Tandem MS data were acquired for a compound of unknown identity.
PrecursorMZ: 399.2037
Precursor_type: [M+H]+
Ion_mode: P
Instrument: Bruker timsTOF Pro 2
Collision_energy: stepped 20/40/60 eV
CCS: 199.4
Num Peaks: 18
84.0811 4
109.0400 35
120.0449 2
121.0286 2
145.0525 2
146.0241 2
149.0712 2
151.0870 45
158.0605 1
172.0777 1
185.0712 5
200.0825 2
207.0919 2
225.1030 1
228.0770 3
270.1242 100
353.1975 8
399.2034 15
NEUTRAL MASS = 398.1954
PRECURSOR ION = C21H27N4O4+
FRAGMENTS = 353.1975 C20H25N4O2+, 270.1242 C15H16N3O2+, 185.0712 C11H9N2O+, 151.0870 C8H11N2O+, 109.0400 C5H5N2O+
NEUTRAL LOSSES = CH2O2 (formic acid (or H2O + CO)) to 353.1975
FORMULA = C21H26N4O4
NAME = 1-{3-[3-methyl-1-(propan-2-yl)-1H-pyrazole-4-amido]benzoyl}piperidine-2-carboxylic acid
SMILES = Cc1nn(C(C)C)cc1C(=O)Nc1cccc(C(=O)N2CCCCC2C(=O)O)c1
